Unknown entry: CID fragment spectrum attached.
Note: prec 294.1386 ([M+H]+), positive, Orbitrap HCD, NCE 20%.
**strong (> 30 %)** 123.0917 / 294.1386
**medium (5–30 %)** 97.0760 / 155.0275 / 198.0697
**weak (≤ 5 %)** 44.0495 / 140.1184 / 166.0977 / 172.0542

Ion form [M+H]+; neutral M computed as 294.1386 - 1.0073 = 293.1313.
5 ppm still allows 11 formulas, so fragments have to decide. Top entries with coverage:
C13H19N5OS +1.0 ppm, 100%
C10H20FN5O2S -2.9 ppm, 100%
C11H24N3O2PS -4.6 ppm, 100%
Candidate C13H19N5OS preferred (+1.0 ppm, RDBE 7); candidates such as C10H20FN5O2S achieve the same coverage only with more heteroatom kinds.
Explained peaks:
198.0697 C8H12N3OS+, loss of C5H8N2
166.0977 C8H12N3O+, loss of C5H8N2S
155.0275 C6H7N2OS+, loss of C7H13N3
123.0917 C7H11N2+, loss of C6H9N3OS
97.0760 C5H9N2+, loss of C8H11N3OS
Substructure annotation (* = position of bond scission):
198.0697 *C(C)NC(=O)NCc1cnc(C)s1
166.0977 *C(=O)NC(C)c1cnn(C)c1C
155.0275 *C(=O)NCc1cnc(C)s1
123.0917 *C(C)c1cnn(C)c1C
All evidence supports C13H19N5OS with the connectivity Cc1ncc(CNC(=O)NC(C)c2cnn(C)c2C)s1.
